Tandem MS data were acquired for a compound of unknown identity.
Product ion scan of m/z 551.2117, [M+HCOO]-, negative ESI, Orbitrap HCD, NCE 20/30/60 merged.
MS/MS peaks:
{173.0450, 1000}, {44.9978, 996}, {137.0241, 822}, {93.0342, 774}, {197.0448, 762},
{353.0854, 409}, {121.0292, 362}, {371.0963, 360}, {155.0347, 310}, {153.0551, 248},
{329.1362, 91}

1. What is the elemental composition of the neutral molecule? C26H34O10
2. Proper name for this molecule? Icariside E4
3. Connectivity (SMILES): COc1cc(C2Oc3c(OC)cc(CCCO)cc3C2CO)ccc1OC1OC(C)C(O)C(O)C1O
